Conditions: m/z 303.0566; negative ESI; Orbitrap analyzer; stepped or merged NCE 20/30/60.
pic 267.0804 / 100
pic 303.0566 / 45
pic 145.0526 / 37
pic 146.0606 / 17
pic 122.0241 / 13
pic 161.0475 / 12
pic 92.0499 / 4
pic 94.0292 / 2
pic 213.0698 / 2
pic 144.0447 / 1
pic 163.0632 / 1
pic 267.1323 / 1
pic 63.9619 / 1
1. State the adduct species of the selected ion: [M-H]-
2. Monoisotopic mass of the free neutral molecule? 304.0648
3. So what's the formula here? C12H17ClN2O3S
4. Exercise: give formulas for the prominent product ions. 267.0804 C12H15N2O3S-; 146.0606 C9H8NO-; 92.0499 C6H6N-
5. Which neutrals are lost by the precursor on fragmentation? ClH (hydrogen chloride) to 267.0804
6. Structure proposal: CC(C)NS(=O)(=O)c1ccc(NC(=O)C(C)Cl)cc1
